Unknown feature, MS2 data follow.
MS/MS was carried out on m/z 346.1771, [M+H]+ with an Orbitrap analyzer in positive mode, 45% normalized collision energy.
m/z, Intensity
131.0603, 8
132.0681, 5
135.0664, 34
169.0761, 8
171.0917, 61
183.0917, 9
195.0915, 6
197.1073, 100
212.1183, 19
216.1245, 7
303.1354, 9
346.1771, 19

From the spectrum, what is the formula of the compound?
C19H19N7
Resolved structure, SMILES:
Cc1nnc2c(N3CCC(c4ccc5cccnc5n4)CC3)nccn12
Substance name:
2-(1-{3-methyl-[1,2,4]triazolo[4,3-a]pyrazin-8-yl}piperidin-4-yl)-1,8-naphthyridine
